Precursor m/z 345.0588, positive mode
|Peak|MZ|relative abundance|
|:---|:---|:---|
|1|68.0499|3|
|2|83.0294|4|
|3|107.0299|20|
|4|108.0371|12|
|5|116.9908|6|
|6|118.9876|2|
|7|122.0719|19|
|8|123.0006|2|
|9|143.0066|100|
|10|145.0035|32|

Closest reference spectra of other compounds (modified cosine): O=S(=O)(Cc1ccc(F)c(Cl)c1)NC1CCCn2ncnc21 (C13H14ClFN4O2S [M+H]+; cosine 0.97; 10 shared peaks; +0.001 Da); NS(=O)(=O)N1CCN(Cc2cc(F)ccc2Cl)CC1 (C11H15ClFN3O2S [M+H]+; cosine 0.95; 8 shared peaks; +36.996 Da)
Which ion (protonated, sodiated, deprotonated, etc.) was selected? [M+H]+
Neutral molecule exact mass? 344.0510
Formula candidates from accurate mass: C13H14ClFN4O2S (+1.5 ppm), C13H8F4N4O3 (-5.0 ppm), C11H13F4N2O4P (-9.8 ppm); 128 CHNOPSFCl formulas within 10 ppm
Which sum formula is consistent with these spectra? C13H14ClFN4O2S
Can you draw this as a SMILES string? O=S(=O)(Cc1cc(Cl)ccc1F)NC1CCCn2ncnc21
MS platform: Bruker timsTOF Pro 2
Collision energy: 60 eV
Collision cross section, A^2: 170.2
